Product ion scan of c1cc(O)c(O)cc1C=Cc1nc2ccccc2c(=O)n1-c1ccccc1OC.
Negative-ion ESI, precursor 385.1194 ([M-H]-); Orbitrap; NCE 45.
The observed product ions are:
116.038 / 51 [C7H4N2-]
225.055 / 205
233.071 / 1000 [C15H9N2O-]
277.061 / 56 [C16H9N2O3-]
325.097 / 151 [C21H13N2O2-]
353.092 / 757 [C22H13N2O3-]
369.087 / 130 [C22H13N2O4-]
385.118 / 74 [C23H17N2O4-]
